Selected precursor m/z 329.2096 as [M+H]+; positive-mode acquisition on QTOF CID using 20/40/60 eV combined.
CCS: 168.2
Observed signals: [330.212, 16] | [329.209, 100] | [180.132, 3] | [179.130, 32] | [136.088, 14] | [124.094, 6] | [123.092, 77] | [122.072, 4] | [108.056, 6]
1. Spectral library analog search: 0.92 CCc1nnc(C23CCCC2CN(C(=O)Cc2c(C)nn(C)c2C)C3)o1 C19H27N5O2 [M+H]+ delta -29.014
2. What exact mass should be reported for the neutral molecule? 328.2012
3. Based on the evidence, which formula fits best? C17H24N6O
4. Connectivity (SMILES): Cc1nn(C)c(C)c1CC(=O)N1CCCN(c2cccnn2)CC1
